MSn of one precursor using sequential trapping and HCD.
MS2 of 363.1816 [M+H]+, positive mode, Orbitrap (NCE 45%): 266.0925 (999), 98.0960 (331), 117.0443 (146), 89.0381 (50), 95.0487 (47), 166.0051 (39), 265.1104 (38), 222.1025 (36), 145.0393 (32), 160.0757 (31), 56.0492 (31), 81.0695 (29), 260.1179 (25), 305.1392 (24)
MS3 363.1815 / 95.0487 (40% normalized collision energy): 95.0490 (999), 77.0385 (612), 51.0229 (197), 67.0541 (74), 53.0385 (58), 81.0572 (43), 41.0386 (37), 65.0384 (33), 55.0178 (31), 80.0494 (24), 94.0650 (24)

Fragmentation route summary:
C21H23N4O2+, minus C15H16N4O gives C6H7O+
1. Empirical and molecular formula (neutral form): C21H22N4O2
2. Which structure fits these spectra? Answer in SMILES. CC1CN(C(=O)c2nc(-c3ccccc3)n(-c3ccccc3)n2)CC(C)O1
